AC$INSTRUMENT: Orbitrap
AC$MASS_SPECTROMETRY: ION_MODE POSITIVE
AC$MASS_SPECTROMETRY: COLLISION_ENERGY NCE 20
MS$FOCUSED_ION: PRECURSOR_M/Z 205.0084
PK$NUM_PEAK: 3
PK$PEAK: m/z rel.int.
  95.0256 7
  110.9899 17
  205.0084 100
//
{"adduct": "[M+H]+", "candidate_formulas": "C7H9O3PS (+0.6 ppm), C6H3ClF2N4 (-1.5 ppm), C6H5FN2O3S (+3.1 ppm), C3H10Cl2N4S (+3.9 ppm); 6 CHNOPSFCl formulas within 5 ppm", "formula": "C7H9O3PS", "precursor_ion": "C7H10O3PS+", "fragments": "110.9899 C5H3OS+", "groups": "carboxylic acid; thiophene", "smiles": "CP(C)(=O)c1ccc(C(=O)O)s1"}
